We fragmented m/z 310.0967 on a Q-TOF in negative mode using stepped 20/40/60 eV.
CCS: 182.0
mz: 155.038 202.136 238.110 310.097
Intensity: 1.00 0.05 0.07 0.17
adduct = [M-H]-
formula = C14H18ClN3O3
smiles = CC(C)c1ncc(Cl)c(C(=O)N2CCCCC2C(=O)O)n1
